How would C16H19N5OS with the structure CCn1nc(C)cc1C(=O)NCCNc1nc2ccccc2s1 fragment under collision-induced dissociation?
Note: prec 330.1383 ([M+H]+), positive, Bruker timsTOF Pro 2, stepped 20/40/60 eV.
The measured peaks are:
[109.0401, 100] [330.1391, 91] [180.1137, 85] [137.0714, 58] [152.0823, 35] [108.0560, 31] [151.0328, 27] [177.0487, 15] [136.0874, 9] [312.1284, 7] [220.0543, 4] [150.0376, 3]
Ion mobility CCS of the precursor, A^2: 181.4
